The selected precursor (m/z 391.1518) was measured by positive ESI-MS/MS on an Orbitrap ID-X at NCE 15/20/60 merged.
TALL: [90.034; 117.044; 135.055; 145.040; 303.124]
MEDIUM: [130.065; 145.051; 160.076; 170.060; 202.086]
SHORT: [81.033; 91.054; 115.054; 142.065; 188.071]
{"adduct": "[M+H]+", "neutral_mass": "390.1440", "candidate_formulas": "C13H24ClN8O2P (-0.8 ppm), C20H18N6O3 (+1.2 ppm), C13H28Cl2N4O5 (+2.2 ppm); 68 CHNOPSFCl formulas within 5 ppm", "formula": "C20H18N6O3", "fragments": "202.086 C12H12NO2+, 170.060 C11H8NO+, 160.076 C10H10NO+, 145.051 C7H5N4+, 142.065 C10H8N+, 130.065 C9H8N+, 90.034 C6H4N+", "rdbe": "15", "smiles": "COC(=O)C(Cc1c[nH]c2ccccc12)NC(=O)c1cccc(-n2cnnn2)c1"}
